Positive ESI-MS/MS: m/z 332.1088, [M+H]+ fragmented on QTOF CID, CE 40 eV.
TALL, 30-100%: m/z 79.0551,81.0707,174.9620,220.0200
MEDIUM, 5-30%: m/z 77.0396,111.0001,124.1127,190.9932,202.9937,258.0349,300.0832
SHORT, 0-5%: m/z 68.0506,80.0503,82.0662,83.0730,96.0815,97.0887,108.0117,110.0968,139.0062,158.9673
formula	C15H22ClNO3S
smiles	c1cc(S(=O)(=O)CCNC2CCC(OC)CC2)ccc1Cl
